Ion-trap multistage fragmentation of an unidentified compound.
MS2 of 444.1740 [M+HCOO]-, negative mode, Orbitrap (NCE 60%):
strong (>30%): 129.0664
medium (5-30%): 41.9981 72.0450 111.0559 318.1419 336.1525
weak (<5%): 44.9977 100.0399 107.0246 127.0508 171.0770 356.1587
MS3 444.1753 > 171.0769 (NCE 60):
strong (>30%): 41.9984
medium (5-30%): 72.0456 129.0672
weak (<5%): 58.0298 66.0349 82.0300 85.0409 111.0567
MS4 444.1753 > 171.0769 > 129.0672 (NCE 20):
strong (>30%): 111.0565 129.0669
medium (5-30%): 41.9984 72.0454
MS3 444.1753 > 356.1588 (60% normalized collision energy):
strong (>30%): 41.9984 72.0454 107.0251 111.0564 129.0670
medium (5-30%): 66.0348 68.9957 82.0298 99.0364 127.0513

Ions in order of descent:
C20H25F3N3O5- -(C13H14F3NO2)-> C7H11N2O3- -(C2H2O)-> C5H9N2O2-
C20H25F3N3O5- -(C3H4O3)-> C17H21F3N3O2-
1. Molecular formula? C19H24F3N3O3
2. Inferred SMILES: CC(=O)N1CC(O)CC1C(=O)NC1CN(CC(F)(F)F)CC1c1ccccc1
